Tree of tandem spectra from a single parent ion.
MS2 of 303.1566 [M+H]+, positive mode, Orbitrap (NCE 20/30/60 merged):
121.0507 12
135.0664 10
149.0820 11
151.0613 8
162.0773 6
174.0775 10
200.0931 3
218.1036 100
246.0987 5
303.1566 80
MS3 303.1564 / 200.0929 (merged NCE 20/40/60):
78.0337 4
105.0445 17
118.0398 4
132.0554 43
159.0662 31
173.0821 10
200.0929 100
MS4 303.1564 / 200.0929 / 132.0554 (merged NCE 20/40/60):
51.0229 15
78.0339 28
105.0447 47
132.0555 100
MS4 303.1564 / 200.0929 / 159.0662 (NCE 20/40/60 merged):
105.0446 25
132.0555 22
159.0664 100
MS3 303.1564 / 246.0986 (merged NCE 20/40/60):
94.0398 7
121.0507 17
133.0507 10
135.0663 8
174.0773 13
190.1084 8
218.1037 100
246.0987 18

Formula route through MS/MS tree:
C14H19N6O2+, minus C4H9NO2 gives C10H10N5+, minus C2H3N gives C8H7N4+
C14H19N6O2+, minus C3H7N gives C11H12N5O2+
Best-fit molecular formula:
C14H18N6O2
Propose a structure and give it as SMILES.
Cc1nnc2c(N3CCOC(C(=O)NC4CC4)C3)nccn12
